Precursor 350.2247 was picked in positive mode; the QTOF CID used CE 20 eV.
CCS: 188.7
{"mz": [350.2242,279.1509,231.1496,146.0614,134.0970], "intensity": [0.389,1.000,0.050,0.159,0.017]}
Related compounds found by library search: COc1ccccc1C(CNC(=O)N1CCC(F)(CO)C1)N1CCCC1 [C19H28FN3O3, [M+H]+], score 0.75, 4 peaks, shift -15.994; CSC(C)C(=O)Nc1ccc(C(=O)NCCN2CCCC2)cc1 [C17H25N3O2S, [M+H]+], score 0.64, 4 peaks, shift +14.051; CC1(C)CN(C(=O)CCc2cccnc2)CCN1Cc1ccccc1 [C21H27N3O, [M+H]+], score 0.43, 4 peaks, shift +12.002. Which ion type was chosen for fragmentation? [M+H]+. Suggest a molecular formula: C19H28FN3O2. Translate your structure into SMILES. Cc1ccc(C(CNC(=O)N2CCC(F)(CO)C2)N2CCCC2)cc1.
